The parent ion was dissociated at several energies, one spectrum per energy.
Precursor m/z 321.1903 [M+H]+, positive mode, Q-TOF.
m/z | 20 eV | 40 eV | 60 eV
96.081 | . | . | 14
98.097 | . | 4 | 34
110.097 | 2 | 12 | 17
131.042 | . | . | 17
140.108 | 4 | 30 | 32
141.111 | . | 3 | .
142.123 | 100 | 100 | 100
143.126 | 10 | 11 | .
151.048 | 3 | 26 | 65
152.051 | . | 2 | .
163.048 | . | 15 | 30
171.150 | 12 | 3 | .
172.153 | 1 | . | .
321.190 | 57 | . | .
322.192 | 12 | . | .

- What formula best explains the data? C14H23F3N4O
- Top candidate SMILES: n1ccn(CC(F)(F)F)c1CNCC1CCN(CCO)CC1
